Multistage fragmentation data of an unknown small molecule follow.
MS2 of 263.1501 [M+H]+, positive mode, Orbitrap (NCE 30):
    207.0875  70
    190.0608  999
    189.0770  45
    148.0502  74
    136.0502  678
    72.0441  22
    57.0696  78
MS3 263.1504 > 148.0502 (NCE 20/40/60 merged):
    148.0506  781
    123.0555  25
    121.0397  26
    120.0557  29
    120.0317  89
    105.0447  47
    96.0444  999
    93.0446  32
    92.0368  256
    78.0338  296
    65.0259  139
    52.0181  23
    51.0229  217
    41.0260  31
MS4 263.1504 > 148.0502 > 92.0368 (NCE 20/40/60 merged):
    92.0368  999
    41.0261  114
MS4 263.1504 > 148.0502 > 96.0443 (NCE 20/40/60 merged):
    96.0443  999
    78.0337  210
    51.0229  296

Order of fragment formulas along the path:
C13H19N4O2+ -(C6H13NO)-> C7H6N3O+ -(C2N2)-> C5H6NO+
- Best-fit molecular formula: C13H18N4O2
- Structure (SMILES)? CC(C)(C)NC(=O)CCn1nc2ccccn2c1=O
